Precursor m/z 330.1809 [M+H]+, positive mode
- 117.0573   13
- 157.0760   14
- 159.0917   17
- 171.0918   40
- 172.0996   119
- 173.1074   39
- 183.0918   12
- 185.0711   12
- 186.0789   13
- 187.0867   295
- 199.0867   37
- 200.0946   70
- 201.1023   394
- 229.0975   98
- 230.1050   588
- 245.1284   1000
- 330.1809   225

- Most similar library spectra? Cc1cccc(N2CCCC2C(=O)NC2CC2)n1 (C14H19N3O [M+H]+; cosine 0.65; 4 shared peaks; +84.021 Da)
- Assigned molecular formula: C18H23N3O3
- Composition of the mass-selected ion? C18H24N3O3+
- Write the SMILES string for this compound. COc1cc(OC)c2nc(C)c3c(c2c1)CN(C(=O)NC(C)C)C3
- Which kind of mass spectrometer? Orbitrap ID-X, MSn scans merged into one pseudo-MS2
- Energy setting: NCE 20/30/40/60 merged
